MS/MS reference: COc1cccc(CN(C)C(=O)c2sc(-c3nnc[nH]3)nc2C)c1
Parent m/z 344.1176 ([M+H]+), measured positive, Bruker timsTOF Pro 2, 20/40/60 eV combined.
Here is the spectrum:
mz[70.9953]=7; mz[77.0388]=4 [C6H5+]; mz[78.0460]=2 [C6H6+]; mz[91.0547]=14 [C7H7+]; mz[95.0359]=8; mz[111.9970]=6; mz[121.0655]=42 [C8H9O+]; mz[165.0234]=7 [C6H5N4S+]; mz[166.0314]=12; mz[193.0184]=19 [C7H5N4OS+]; mz[243.0693]=3; mz[344.1180]=100 [C16H18N5O2S+]
